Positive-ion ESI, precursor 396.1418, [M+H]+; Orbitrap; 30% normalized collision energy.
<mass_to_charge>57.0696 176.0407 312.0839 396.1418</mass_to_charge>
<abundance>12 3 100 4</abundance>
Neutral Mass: 395.1337
Candidate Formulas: C11H23F2N3O10 (-1.6 ppm), C18H25N3O3S2 (+2.0 ppm), C15H24ClF2N5OS (-3.3 ppm), C15H30Cl2F2NO2P (-3.6 ppm), C15H29ClF3NOS2 (+3.6 ppm); 66 CHNOPSFCl formulas within 5 ppm
Formula: C18H25N3O3S2
Fragments: 312.0839 C13H18N3O2S2+; 57.0696 C4H9+
Diagnostic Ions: 57.0696 = butyl cation
Smiles: CCC(C)C(=O)Nc1nc(-c2ccc(S(=O)(=O)N(CC)CC)cc2)cs1
Name: FASN-IN-1
